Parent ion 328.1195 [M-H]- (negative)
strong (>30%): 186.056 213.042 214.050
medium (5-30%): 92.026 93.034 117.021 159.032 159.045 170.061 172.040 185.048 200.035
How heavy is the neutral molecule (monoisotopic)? 329.1263
Neutral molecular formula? C18H19NO5
What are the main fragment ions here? 214.050 C12H8NO3-, 213.042 C12H7NO3-, 186.056 C11H8NO2-
Sum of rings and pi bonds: 10
Translate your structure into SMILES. O=C(NCc1ccc(C(=O)O)o1)c1cccc(OC2CCCC2)c1
Instrument: Bruker timsTOF Pro 2
Collision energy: 60 eV
Collision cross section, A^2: 198.7
